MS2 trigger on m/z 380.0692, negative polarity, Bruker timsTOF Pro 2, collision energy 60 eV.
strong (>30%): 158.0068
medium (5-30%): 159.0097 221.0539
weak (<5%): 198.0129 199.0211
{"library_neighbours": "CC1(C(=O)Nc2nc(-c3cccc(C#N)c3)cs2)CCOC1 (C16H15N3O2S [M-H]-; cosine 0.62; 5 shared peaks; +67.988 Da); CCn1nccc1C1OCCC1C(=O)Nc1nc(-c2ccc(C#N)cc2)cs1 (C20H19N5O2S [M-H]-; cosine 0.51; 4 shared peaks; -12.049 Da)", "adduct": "[M-H]-", "candidate_formulas": "C17H14F3N3O2S (+1.6 ppm), C10H20FNO11S (+6.2 ppm), C13H21Cl2N5O2S (-7.4 ppm), C15H14F2N5O3P (-9.9 ppm); 159 CHNOPSFCl formulas within 10 ppm", "formula": "C17H14F3N3O2S", "fragments": "158.0068 C9H4NS-", "rdbe": "11", "smiles": "C1CC(C(=O)Nc2nc(-c3ccc(C#N)cc3)cs2)(C(F)(F)F)CCO1", "name": "N-[4-(4-cyanophenyl)-1,3-thiazol-2-yl]-4-(trifluoromethyl)oxane-4-carboxamide"}
